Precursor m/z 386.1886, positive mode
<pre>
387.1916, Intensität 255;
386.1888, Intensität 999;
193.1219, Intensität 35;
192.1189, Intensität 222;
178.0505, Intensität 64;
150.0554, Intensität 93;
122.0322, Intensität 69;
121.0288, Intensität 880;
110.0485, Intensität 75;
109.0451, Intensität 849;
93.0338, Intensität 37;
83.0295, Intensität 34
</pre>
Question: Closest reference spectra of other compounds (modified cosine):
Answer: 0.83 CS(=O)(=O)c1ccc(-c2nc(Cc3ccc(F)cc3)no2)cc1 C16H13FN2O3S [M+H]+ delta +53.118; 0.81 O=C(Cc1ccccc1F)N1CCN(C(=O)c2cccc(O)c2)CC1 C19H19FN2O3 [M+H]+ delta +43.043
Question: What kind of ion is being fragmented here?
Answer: [M+H]+
Question: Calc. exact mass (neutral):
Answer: 385.1802
Question: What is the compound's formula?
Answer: C21H24FN3O3
Question: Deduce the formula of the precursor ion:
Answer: C21H25FN3O3+
Question: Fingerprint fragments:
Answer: 109.0451 = fluorobenzyl
Question: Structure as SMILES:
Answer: NC(=O)COc1ccccc1C(=O)NC1CCN(Cc2ccc(F)cc2)CC1
Question: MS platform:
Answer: Bruker timsTOF Pro 2
Question: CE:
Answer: 20/40/60 eV combined
Question: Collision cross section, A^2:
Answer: 191.5
